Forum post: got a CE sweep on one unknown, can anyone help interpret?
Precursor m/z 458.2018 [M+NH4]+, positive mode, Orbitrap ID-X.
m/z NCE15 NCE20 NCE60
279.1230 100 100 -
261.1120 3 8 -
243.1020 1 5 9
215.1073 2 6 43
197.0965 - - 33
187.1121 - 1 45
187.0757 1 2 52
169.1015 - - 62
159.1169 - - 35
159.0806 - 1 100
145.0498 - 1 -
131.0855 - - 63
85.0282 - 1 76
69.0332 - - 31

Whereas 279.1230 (C15H19O5+) is the most intense fragment under gentle conditions, 159.0806 (C11H11O+) prevails under harsh ones.
- Major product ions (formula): 279.1230 C15H19O5+; 215.1073 C14H15O2+; 197.0965 C14H13O+; 187.1121 C13H15O+; 187.0757 C12H11O2+; 169.1015 C13H13+; 159.1169 C12H15+; 159.0806 C11H11O+
- MolecularFormula: C21H28O10
- Structural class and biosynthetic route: Terpenoids / Sesquiterpenoids
- Putative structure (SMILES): CC1=C2C(=O)C=C(COC3OC(CO)C(O)C(O)C3O)C2C2OC(=O)C(C)C2C(O)C1
- So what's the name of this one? Cichorioside B
